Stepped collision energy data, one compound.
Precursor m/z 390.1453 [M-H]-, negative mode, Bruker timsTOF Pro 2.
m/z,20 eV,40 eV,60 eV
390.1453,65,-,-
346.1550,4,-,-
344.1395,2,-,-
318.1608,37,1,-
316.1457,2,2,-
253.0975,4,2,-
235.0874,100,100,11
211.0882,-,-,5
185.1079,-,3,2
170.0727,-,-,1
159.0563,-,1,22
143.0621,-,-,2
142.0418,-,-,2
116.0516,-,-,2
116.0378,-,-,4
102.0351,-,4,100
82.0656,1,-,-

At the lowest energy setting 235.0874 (C15H11N2O-) is the base peak; at the highest, 102.0351 (C7H4N-) is.
1. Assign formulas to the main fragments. 318.1608 C20H20N3O-; 235.0874 C15H11N2O-; 159.0563 C9H7N2O-; 102.0351 C7H4N-
2. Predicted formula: C22H21N3O4
3. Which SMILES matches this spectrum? Cc1ccc(-c2nnc(-c3ccc(C(=O)N4CCCCC4C(=O)O)cc3)o2)cc1
